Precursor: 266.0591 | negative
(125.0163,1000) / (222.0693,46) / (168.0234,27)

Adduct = [M-H]-
Candidate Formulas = C6H13F4N3O2S (-0.3 ppm), C13H14ClNO3 (+0.6 ppm), C9H15FNO5P (-3.0 ppm), C9H15F2N3S2 (-4.4 ppm); 27 CHNOPSFCl formulas within 10 ppm
Formula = C13H14ClNO3
Fragments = 222.0693 C12H13ClNO-, 125.0163 C7H6Cl-
Smiles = Cc1cc(Cl)ccc1C(=O)N1CCC(C(=O)O)C1
Instrument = Bruker timsTOF Pro 2
Collision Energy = 40 eV
Ccs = 174.6
